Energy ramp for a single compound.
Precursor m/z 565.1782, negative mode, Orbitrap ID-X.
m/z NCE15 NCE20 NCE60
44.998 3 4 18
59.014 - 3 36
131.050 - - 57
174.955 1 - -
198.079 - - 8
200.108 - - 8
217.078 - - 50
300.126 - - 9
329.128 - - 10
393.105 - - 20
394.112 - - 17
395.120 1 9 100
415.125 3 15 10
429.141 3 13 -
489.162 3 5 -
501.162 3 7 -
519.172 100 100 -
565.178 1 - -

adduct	[M+HCOO]-
fragments	519.172 C26H26F3N2O6-; 131.050 C9H7O-; 59.014 C2H3O2-; 44.998 CHO2-
formula	C26H27F3N2O6
class	Organoheterocyclic compounds > Indoles and derivatives > N-alkylindoles
smiles	CC(C)(CO)c1cc2cc(NC(=O)C3(c4ccc5c(c4)OC(F)(F)O5)CC3)c(F)cc2n1CC(O)CO
name	Tezacaftor
